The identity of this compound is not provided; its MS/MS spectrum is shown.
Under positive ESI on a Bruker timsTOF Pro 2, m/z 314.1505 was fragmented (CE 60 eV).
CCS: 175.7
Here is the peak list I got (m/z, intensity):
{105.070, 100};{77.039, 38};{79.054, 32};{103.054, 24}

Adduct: [M+H]+
Formula: C17H19N3O3
Groups: methoxy, carbamate, benzene ring
Smiles: COC(=O)N1CCc2nn(Cc3ccc(C)cc3)c(=O)cc2C1
